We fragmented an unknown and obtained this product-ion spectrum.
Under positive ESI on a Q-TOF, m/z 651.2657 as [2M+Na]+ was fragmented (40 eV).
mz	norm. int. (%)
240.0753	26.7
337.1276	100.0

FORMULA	C16H18N4O3
SMILES	Cc1c(CC(=O)N(CC(=O)O)C2CC2)nnn1-c1ccccc1
